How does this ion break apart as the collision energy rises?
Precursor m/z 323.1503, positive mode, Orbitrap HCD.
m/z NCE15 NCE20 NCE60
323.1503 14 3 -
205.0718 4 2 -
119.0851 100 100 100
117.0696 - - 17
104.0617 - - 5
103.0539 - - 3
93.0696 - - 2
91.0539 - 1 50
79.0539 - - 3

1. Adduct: [M+H]+
2. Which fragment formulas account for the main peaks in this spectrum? 119.0851 C9H11+; 117.0696 C9H9+; 91.0539 C7H7+
3. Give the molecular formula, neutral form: C18H18N4O2
4. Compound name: N-[(4-ETHYLPHENYL)METHYL]-2-[5-(PYRIDIN-2-YL)-1,3,4-OXADIAZOL-2-YL]ACETAMIDE
5. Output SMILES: CCc1ccc(CNC(=O)Cc2nnc(-c3ccccn3)o2)cc1
